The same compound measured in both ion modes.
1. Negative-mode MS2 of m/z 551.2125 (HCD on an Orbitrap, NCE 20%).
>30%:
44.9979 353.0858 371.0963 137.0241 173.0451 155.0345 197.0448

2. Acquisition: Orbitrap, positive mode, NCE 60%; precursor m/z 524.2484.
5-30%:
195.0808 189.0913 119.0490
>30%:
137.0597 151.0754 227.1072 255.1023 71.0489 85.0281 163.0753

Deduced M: 506.2143 from 551.2125 as [M+HCOO]-, 506.2146 from 524.2484 as [M+NH4]+.
1. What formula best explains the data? C26H34O10
2. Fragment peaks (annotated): from the [M+HCOO]- precursor, 44.9979 CHO2-
3. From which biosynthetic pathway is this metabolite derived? Shikimates and Phenylpropanoids / Lignans / Neolignans
4. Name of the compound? Icariside E4
5. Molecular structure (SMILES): COc1cc(C2Oc3c(OC)cc(CCCO)cc3C2CO)ccc1OC1OC(C)C(O)C(O)C1O
6. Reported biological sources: Acer truncatum, Acer saccharum
